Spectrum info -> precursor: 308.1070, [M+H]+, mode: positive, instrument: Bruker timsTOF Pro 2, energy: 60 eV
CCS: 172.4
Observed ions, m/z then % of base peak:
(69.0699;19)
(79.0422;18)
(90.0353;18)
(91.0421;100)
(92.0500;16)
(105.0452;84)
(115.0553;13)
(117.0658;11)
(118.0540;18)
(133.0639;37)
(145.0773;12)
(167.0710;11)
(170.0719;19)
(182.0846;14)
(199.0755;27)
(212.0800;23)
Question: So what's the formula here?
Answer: C14H17N3O3S
Question: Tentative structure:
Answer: CC(c1nc(-c2cccc(NS(C)(=O)=O)c2)no1)C1CC1
Question: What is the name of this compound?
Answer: N-{3-[5-(1-cyclopropylethyl)-1,2,4-oxadiazol-3-yl]phenyl}methanesulfonamide
